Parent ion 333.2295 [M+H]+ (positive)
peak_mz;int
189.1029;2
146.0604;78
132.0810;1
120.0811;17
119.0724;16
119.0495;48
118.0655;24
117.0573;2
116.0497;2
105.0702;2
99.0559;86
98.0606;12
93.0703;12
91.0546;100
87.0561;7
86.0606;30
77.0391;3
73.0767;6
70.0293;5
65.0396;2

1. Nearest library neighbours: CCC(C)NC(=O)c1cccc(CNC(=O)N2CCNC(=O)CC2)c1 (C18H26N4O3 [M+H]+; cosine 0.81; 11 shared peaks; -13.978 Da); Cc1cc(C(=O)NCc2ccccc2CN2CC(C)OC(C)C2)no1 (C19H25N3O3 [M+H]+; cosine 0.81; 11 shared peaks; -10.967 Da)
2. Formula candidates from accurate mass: C18H28N4O2 (+3.0 ppm), C13H28F4N4O (+6.9 ppm), C15H32N4O2S (-7.1 ppm), C15H29F5N2 (-8.6 ppm); 14 CHNOPSFCl formulas within 10 ppm
3. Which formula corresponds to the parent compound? C18H28N4O2
4. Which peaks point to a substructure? 91.0546 = benzyl/tropylium
5. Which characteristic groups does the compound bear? lactam, tertiary amine, urea, benzene ring
6. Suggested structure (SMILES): CCN(CC)Cc1ccc(CNC(=O)N2CCNC(=O)CC2)cc1
7. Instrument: Bruker timsTOF Pro 2
8. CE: 60 eV
9. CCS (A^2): 173.0
